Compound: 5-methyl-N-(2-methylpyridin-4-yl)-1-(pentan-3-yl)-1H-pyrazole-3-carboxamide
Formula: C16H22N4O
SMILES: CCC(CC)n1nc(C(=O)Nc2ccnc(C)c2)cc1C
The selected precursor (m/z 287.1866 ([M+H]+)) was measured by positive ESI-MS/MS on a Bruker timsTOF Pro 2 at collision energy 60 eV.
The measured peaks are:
83.0611 <3> "C4H7N2+"; 109.0402 <100> "C5H5N2O+"; 109.0767 <14> "C6H9N2+"; 110.0606 <16>; 135.0559 <9> "C7H7N2O+"
Ion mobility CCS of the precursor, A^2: 176.1
